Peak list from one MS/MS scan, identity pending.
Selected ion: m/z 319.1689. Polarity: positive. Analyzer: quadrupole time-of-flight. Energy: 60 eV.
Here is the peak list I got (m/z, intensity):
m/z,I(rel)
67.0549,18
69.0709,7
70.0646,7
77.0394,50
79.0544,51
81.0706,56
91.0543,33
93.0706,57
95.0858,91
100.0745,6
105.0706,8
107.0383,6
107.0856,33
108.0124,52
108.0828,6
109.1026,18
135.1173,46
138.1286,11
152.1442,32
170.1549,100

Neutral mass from [M+H]+: 319.1689 - 1.0073 = 318.1616 Da.
Elemental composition C14H26N2O4S (+0.9 ppm, RDBE 3), picked from 31 formulas within 10 ppm.
How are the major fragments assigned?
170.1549 C10H20NO+, loss of C4H7NO3S
135.1173 C10H15+, loss of C4H12N2O4S
108.0124 C2H6NO2S+, loss of C12H21NO2
107.0856 C8H11+, loss of C6H16N2O4S
95.0858 C7H11+, loss of C7H16N2O4S
93.0706 C7H9+, loss of C7H18N2O4S
81.0706 C6H9+, loss of C8H18N2O4S
79.0544 C6H7+, loss of C8H20N2O4S
77.0394 C6H5+, loss of C8H22N2O4S
Matched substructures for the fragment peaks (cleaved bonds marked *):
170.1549 *N1CC2(CCCC2)CCC1CO
108.0124 *CNS(C)(=O)=O
107.0856 *CCC1(C*)CCCC1
The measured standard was N-{3-[8-(hydroxymethyl)-7-azaspiro[4.5]decan-7-yl]-3-oxopropyl}methanesulfonamide (C14H26N2O4S), SMILES CS(=O)(=O)NCCC(=O)N1CC2(CCCC2)CCC1CO.
